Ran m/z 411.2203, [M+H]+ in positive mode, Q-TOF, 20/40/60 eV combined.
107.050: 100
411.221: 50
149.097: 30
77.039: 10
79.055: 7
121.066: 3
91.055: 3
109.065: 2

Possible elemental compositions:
C15H34N6O3S2 (-0.9 ppm), C17H29F3N4O4 (-2.6 ppm), C23H27FN4O2 (+3.0 ppm), C20H28F6N2 (-6.4 ppm), C21H26F4N4 (+8.9 ppm); 84 CHNOPSFCl formulas within 10 ppm
Q: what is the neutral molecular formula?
C23H27FN4O2
Annotation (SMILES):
CC(C)Oc1ccccc1CN1CCC(Cc2nc(-c3ccc(F)cn3)no2)CC1
Common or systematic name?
5-fluoro-2-{5-[(1-{[2-(propan-2-yloxy)phenyl]methyl}piperidin-4-yl)methyl]-1,2,4-oxadiazol-3-yl}pyridine
